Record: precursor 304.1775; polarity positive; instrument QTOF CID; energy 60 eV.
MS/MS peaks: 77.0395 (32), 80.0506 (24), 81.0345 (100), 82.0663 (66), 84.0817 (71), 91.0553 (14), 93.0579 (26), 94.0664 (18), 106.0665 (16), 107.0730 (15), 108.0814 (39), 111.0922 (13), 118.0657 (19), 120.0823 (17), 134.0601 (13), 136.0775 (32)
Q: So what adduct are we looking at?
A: [M+H]+
Q: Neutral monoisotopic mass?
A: 303.1695
Q: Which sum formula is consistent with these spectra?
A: C15H21N5O2
Q: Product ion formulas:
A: 93.0579 C6H7N+, 84.0817 C5H10N+, 82.0663 C5H8N+, 81.0345 C5H5O+, 80.0506 C5H6N+
Q: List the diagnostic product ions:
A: 84.0817 = tetrahydropyridinium (piperidine type)
Q: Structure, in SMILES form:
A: Cc1c(C(=O)N(C)Cc2ccco2)nnn1C1CCNCC1
Q: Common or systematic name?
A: N-[(furan-2-yl)methyl]-N,5-dimethyl-1-(piperidin-4-yl)-1H-1,2,3-triazole-4-carboxamide
